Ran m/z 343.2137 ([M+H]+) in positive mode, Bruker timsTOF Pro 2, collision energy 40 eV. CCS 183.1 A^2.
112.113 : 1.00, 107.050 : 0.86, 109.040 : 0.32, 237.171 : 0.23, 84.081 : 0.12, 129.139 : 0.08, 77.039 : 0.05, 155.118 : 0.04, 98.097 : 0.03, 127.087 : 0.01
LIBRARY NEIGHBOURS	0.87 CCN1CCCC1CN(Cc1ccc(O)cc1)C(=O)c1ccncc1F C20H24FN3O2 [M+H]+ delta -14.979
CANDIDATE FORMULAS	C14H29F3N4S (-0.2 ppm), C13H32Cl2N6 (-0.4 ppm), C19H26N4O2 (+2.5 ppm), C14H24F2N8 (-8.1 ppm), C24H26N2 (-9.3 ppm); 33 CHNOPSFCl formulas within 10 ppm
FORMULA	C19H26N4O2
FRAGMENTS	237.171 C12H21N4O+, 112.113 C7H14N+, 109.040 C5H5N2O+, 107.050 C7H7O+, 84.081 C5H10N+
DIAGNOSTIC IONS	107.050 = hydroxybenzyl, 77.039 = phenyl
GROUPS	amide, phenol, tertiary amine, benzene ring, pyrrolidine, pyrazole
SMILES	CCN1CCCC1CN(Cc1ccc(O)cc1)C(=O)c1cn[nH]c1C
